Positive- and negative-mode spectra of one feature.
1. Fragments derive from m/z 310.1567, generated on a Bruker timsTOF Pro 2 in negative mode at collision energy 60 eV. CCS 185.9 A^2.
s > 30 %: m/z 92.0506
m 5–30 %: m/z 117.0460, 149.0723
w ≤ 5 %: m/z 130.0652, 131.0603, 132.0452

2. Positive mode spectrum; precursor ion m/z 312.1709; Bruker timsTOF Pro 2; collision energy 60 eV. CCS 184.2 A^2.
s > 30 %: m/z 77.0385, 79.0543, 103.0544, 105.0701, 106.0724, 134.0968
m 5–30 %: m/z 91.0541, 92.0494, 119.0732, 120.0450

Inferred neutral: 311.1640 from 310.1567 as [M-H]-; 311.1636 from 312.1709 as [M+H]+
- Predicted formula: C18H21N3O2
- Give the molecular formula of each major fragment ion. from the [M-H]- precursor, 149.0723 C8H9N2O-; 117.0460 C7H5N2-; 92.0506 C6H6N-
- Best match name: 4-{2-[(2,3-dimethylphenyl)amino]acetamido}-N-methylbenzamide
- What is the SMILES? CNC(=O)c1ccc(NC(=O)CNc2cccc(C)c2C)cc1
